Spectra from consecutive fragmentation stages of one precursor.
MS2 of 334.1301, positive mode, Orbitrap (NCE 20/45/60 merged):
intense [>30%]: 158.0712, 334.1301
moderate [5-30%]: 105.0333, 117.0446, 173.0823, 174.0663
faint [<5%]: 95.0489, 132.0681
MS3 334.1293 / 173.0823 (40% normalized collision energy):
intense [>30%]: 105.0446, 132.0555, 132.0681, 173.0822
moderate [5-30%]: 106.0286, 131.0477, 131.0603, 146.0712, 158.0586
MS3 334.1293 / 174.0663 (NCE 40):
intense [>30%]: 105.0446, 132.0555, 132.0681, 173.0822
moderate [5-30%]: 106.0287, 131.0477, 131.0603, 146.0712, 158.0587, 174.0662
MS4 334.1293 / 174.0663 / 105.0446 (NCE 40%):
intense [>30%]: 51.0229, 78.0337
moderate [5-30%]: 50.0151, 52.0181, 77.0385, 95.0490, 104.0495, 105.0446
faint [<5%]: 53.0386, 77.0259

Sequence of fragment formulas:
C18H16N5O2+, minus C9H7NO2 gives C9H9N4+
C18H16N5O2+, minus C9H8N2O gives C9H8N3O+
adduct	[M+H]+
formula	C18H15N5O2
smiles	Cn1cnc2cc(-c3noc(CNC(=O)c4ccccc4)n3)ccc21
name	N-{[3-(1-METHYL-1H-1,3-BENZODIAZOL-5-YL)-1,2,4-OXADIAZOL-5-YL]METHYL}BENZAMIDE
